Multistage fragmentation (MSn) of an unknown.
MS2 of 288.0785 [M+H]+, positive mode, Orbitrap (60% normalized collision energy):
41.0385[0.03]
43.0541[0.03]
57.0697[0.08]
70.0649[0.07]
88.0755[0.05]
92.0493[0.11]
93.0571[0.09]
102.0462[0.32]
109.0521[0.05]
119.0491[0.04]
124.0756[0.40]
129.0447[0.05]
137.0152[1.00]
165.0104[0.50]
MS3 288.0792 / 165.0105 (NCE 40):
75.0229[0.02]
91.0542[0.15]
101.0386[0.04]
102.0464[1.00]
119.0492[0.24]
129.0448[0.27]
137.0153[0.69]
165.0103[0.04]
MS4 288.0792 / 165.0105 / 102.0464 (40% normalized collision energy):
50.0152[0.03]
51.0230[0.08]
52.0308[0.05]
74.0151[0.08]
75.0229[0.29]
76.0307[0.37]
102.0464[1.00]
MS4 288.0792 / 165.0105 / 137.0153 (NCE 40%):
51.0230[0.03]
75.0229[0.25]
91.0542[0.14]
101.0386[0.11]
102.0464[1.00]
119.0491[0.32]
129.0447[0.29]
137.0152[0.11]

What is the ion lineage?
C16H15ClNO2+, minus C7H9NO gives C9H6ClO+, minus CClO gives C8H6+
C16H15ClNO2+, minus C7H9NO gives C9H6ClO+, minus CO gives C8H6Cl+
formula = C16H14ClNO2
class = Cinnamic acid amides
name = 2-Propenamide, 3-(4-chlorophenyl)-N-(3-methoxyphenyl)-
smiles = COc1cccc(NC(=O)C=Cc2ccc(Cl)cc2)c1
